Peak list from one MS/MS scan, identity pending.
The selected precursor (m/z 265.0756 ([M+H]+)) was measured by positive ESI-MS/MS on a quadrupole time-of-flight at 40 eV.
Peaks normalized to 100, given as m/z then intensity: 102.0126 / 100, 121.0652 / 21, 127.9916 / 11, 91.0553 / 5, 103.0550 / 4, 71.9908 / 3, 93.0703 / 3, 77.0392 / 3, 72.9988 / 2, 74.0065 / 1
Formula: C11H12N4O2S
Smiles: O=C(NCCc1cccc(O)c1)Nc1cnns1
Name: 1-[2-(3-hydroxyphenyl)ethyl]-3-(1,2,3-thiadiazol-5-yl)urea
